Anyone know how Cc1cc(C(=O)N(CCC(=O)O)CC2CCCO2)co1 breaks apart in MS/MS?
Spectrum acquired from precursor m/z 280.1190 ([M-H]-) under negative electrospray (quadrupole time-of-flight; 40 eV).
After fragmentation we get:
Mid-size peaks: 124.0398 [C6H6NO2-]
Big peaks: 81.0351 [C5H5O-] 208.0982 [C11H14NO3-]
Collision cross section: 171.1
